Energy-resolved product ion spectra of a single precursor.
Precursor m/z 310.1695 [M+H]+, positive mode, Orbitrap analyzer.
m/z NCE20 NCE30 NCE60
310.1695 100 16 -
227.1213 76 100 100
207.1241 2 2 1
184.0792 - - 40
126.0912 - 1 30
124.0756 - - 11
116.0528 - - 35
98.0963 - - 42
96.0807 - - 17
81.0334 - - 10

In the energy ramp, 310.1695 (C14H24N5OS+) starts as the base peak and 227.1213 (C11H19N2OS+) ends as it.
Formula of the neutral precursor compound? C14H23N5OS. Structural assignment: Cn1ncnc1CN1CCCC(C(=O)N2CCSCC2)C1.
